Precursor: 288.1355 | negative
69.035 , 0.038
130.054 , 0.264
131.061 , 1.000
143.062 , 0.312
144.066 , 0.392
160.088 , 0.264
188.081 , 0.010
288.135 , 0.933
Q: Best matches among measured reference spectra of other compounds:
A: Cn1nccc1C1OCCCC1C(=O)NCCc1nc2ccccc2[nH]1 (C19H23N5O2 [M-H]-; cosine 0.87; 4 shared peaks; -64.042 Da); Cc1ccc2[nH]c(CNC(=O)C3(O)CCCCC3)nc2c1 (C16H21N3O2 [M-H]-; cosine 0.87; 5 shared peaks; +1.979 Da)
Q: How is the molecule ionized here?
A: [M-H]-
Q: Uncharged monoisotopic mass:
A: 289.1426
Q: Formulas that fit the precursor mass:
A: C15H19N3O3 (+0.5 ppm), C13H21F2N3S (+1.2 ppm), C13H24NO4P (-5.3 ppm), C8H16FN9O2 (+5.8 ppm), C13H18F3N3O (+8.9 ppm); 20 CHNOPSFCl formulas within 10 ppm
Q: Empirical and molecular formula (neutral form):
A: C15H19N3O3
Q: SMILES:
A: O=C(NCCc1nc2ccccc2[nH]1)C1(O)CCOCC1
Q: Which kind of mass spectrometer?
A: Bruker timsTOF Pro 2
Q: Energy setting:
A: 20/40/60 eV combined
Q: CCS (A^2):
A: 167.4
